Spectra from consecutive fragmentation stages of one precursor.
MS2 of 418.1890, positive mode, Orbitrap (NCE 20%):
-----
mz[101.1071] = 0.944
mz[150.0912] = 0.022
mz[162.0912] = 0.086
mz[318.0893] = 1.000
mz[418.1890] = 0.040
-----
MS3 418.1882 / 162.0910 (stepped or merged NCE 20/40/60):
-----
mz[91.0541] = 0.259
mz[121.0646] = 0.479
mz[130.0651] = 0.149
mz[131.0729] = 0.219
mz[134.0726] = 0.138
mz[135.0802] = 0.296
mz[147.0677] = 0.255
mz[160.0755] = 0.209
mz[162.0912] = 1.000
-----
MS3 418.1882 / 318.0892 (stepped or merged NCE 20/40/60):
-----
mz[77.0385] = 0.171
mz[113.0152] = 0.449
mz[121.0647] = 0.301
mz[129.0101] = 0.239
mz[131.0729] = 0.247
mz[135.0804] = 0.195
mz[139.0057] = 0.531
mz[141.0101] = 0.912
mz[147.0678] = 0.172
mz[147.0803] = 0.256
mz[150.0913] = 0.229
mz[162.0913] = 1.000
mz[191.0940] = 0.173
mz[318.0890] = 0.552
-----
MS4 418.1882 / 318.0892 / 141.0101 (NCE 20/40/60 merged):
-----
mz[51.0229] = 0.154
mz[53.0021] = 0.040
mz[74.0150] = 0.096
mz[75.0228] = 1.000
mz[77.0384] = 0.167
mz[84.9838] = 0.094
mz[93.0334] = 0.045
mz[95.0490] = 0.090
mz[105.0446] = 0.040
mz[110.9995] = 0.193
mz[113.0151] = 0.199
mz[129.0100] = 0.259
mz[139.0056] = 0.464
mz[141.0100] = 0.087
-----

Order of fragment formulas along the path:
C22H29ClN3O3+, minus C12H17ClN2O2 gives C10H12NO+
C22H29ClN3O3+, minus C5H12N2 gives C17H17ClNO3+, minus C10H11NO2 gives C7H6ClO+
Q: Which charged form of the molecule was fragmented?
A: [M+H]+
Q: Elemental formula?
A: C22H28ClN3O3
Q: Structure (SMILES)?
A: COc1ccc(C(CNC(=O)COc2ccc(Cl)cc2)N2CCN(C)CC2)cc1
